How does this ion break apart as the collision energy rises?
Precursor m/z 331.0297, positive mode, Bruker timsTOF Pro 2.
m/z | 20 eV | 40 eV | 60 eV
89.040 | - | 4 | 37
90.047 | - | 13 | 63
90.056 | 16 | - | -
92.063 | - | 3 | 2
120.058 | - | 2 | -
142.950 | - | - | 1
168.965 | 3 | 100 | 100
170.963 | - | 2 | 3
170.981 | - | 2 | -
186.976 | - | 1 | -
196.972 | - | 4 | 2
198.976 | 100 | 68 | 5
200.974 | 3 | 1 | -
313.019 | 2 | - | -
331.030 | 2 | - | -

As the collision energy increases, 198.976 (C8H8BrO+) gives way to 168.965 (C7H6Br+) as the dominant ion.
How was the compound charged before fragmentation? [M+H]+
What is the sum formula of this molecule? C12H15BrN2O4
Suggested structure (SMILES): COc1cc(Br)ccc1CNC(=O)NCCC(=O)O
Compound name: 3-({[(4-bromo-2-methoxyphenyl)methyl]carbamoyl}amino)propanoic acid
